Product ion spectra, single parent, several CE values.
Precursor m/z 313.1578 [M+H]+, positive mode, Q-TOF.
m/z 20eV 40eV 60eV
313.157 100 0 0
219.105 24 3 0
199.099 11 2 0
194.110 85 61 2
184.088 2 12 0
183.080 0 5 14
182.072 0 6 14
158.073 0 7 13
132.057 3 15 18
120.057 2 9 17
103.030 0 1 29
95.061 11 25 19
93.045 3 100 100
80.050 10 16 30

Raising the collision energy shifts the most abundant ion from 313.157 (C16H18FN6+) to 93.045 (C5H5N2+).
Formula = C16H17FN6
Smiles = N#Cc1cccnc1NCC1CC(F)CN1Cc1cncnc1
